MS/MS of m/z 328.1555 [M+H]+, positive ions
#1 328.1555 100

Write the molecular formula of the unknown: C20H17N5
Precursor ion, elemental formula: C20H18N5+
Instrument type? Orbitrap ID-X
Which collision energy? 20% (normalized)
